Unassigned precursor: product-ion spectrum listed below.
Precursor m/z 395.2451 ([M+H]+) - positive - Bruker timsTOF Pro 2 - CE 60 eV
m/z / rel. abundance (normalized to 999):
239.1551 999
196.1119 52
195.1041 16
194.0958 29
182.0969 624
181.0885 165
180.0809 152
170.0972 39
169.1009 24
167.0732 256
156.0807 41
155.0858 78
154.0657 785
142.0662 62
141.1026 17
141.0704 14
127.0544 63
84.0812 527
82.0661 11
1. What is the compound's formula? C23H30N4O2
2. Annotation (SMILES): CC(=O)N1CCN(C(=O)C(C)N2CCC(c3cccc4cnccc34)CC2)CC1
